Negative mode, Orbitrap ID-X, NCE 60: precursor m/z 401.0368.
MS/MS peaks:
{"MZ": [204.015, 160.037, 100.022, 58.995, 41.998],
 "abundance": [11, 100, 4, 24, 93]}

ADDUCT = [M+Cl]-
FORMULA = C14H17F3N2O2S2
DIAGNOSTIC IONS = 41.998 = cyanate
SMILES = O=C(NCC1(O)CSCCSC1)Nc1ccc(C(F)(F)F)cc1
